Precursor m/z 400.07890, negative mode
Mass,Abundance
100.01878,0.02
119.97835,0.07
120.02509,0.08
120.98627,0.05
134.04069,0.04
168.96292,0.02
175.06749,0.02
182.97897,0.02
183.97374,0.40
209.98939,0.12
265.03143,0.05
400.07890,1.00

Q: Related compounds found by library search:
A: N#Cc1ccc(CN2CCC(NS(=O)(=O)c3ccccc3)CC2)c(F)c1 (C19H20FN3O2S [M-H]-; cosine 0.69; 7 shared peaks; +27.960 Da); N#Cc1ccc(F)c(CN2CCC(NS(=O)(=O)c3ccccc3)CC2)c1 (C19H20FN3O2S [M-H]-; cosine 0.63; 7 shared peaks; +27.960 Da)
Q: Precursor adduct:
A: [M-H]-
Q: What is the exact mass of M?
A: 401.0877
Q: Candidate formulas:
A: C19H13F6NO2 (+2.8 ppm), C11H18ClF2N7O3S (+3.3 ppm), C19H17ClFN5S (-3.9 ppm); 92 CHNOPSFCl formulas within 5 ppm
Q: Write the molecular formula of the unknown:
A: C19H17ClFN5S
Q: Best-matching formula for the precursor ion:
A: C19H16ClFN5S-
Q: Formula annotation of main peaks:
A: 265.03143 C11H10ClN4S-, 209.98939 C8H5ClN3S-, 183.97374 C6H3ClN3S-, 134.04069 C8H5FN-, 120.02509 C7H3FN-
Q: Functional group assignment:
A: tertiary amine, nitrile, benzene ring, piperidine, thiophene, pyrimidine, aryl fluoride
Q: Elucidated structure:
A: N#Cc1cc(CN2CCC(Nc3ncnc4sc(Cl)cc34)CC2)ccc1F
Q: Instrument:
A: Orbitrap ID-X
Q: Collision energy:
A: merged NCE 20/45/60
